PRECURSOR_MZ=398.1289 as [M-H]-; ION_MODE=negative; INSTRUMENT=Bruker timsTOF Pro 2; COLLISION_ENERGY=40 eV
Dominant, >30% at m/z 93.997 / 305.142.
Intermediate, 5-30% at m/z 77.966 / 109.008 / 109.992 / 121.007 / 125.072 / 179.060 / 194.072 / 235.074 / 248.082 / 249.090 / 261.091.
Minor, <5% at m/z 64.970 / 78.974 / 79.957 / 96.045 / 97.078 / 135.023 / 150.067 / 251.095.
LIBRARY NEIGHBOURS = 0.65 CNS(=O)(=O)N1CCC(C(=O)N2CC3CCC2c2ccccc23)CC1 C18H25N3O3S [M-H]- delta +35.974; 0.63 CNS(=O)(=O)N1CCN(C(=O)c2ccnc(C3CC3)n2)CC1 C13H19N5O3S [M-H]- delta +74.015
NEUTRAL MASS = 399.1365
CANDIDATE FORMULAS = C19H21N5O3S (-0.8 ppm), C11H23Cl2F4N7 (+8.4 ppm), C15H24ClF6NO2 (-9.5 ppm); 135 CHNOPSFCl formulas within 10 ppm
FORMULA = C19H21N5O3S
PRECURSOR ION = C19H20N5O3S-
FRAGMENTS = 305.142 C18H17N4O-, 194.072 C12H8N3-, 121.007 C2H5N2O2S-, 109.008 CH5N2O2S-, 93.997 CH4NO2S-
RDBE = 12
SMILES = CNS(=O)(=O)N1CCC(c2nc(-c3ccc(-c4ccccc4)nc3)no2)CC1
